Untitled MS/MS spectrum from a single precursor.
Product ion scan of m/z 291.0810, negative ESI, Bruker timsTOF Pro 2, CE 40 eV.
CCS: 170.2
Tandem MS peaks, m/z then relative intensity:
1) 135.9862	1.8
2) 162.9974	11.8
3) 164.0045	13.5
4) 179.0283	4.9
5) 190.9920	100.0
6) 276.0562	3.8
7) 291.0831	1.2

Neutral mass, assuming [M-H]-: 291.0810 + 1.0073 = 292.0883 Da.
Of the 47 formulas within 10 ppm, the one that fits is C14H16N2O3S (+0.4 ppm, RDBE 8).
Given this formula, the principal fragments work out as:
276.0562 C13H12N2O3S-, loss of a methyl radical (CH3)
190.9920 C8H3N2O2S-, loss of C6H12O
179.0283 C8H7N2OS-, loss of C6H8O2
164.0045 C7H4N2OS-, loss of C7H11O2
162.9974 C7H3N2OS-, loss of C7H12O2
Fragment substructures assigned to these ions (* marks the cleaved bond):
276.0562 *Oc1cccc2sc(NC(=O)C3CCCCO3)nc12
190.9920 *Oc1cccc2sc(NC(*)=O)nc12
179.0283 *Nc1nc2c(OC)cccc2s1
164.0045 *Nc1nc2c(O*)cccc2s1
Formula C14H16N2O3S - structure COc1cccc2sc(NC(=O)C3CCCCO3)nc12.
